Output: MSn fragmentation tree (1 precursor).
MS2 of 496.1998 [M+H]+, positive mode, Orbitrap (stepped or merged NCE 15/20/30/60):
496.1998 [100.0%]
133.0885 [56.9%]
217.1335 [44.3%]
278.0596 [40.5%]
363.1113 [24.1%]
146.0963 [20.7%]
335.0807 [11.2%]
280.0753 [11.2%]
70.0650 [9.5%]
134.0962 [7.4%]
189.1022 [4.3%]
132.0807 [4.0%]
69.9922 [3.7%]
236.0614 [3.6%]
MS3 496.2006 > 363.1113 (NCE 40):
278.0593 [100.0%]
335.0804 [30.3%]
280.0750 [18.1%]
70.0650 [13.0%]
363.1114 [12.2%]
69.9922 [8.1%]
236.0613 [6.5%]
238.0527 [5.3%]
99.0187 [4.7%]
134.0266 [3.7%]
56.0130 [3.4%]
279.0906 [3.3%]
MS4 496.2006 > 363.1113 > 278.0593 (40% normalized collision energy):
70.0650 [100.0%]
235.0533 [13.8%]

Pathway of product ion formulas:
C25H30N5O4S+ -(C9H11N)-> C16H19N4O4S+ -(C4H7NO)-> C12H12N3O3S+
So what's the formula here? C25H29N5O4S. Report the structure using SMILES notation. O=C(NCCCN1CCCc2ccccc21)c1nnc(-c2ccc(S(=O)(=O)N3CCCC3)cc2)o1.
